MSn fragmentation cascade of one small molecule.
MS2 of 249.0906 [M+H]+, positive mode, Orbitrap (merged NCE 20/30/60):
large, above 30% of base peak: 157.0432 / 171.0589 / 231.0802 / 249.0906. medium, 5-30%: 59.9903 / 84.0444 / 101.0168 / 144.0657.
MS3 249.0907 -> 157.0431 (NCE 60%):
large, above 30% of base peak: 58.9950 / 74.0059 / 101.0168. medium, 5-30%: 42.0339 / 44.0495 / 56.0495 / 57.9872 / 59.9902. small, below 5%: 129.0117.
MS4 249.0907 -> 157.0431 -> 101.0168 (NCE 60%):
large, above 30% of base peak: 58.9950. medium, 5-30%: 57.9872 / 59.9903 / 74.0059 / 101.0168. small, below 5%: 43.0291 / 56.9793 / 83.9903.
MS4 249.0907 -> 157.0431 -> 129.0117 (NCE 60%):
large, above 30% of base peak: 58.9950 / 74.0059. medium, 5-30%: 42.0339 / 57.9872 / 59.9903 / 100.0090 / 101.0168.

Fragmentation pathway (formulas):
C9H17N2O4S+ -(C3H8O3)-> C6H9N2OS+ -(C3H4O)-> C3H5N2S+
C9H17N2O4S+ -(C3H8O3)-> C6H9N2OS+ -(C2H4)-> C4H5N2OS+
formula: C9H16N2O4S
smiles: CCNC1=NC2C(OC(CO)C(O)C2O)S1
